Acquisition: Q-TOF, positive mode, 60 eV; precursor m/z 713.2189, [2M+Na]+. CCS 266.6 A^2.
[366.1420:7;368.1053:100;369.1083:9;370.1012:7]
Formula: C16H21ClFNO4
